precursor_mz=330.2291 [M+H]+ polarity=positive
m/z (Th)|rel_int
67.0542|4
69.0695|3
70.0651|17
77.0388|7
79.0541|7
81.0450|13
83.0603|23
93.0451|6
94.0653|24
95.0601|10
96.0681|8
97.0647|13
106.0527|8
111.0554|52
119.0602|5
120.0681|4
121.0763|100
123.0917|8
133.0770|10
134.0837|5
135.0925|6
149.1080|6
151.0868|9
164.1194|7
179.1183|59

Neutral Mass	329.2216
Formula	C18H27N5O
Fragments	179.1183 C10H15N2O+, 121.0763 C7H9N2+, 111.0554 C5H7N2O+, 97.0647 C6H9O+, 94.0653 C6H8N+, 83.0603 C4H7N2+, 81.0450 C4H5N2+, 70.0651 C4H8N+
Smiles	Cn1ccnc1C1OCCCC1CN1CCC(c2c[nH]cn2)CC1
Instrument	Bruker timsTOF Pro 2
Collision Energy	60 eV
Ccs	178.3
